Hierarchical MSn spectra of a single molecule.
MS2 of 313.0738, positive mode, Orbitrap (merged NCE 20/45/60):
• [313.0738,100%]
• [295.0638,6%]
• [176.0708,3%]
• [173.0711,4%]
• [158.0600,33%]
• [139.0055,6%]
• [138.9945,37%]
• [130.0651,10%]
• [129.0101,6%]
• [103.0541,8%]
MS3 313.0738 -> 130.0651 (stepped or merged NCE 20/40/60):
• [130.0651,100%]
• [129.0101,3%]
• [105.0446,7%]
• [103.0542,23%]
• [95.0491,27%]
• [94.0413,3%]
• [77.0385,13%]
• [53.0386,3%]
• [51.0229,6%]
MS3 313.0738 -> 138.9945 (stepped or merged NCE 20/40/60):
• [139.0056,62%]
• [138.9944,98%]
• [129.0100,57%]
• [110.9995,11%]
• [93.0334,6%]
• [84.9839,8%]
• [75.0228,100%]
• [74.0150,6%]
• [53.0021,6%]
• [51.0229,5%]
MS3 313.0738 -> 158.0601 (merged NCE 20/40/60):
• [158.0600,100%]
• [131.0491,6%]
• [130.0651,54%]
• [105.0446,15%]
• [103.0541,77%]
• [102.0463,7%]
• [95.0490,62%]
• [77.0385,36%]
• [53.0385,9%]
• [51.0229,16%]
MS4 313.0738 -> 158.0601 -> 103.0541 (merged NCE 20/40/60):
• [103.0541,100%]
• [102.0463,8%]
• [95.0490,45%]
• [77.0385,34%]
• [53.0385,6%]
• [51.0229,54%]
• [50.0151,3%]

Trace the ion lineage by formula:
C17H14ClN2O2+ -(C8H6ClNO2)-> C9H8N+
C17H14ClN2O2+ -(C10H10N2O)-> C7H4ClO+
C17H14ClN2O2+ -(C7H6ClNO)-> C10H8NO+ -(C2HNO)-> C8H7+
{"adduct": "[M+H]+", "formula": "C17H13ClN2O2", "smiles": "O=C(NCc1cncc(-c2ccco2)c1)c1cccc(Cl)c1"}
